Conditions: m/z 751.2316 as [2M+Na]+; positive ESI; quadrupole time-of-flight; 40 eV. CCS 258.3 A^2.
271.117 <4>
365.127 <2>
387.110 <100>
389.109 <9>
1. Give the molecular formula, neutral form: C16H20N4O4S
2. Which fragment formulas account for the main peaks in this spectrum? 271.117 C12H16N4NaO2+
3. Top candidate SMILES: C1(=O)OCCC1Sc1nc(C)nc2c1c(=O)n(C)c(=O)n2CC(C)C
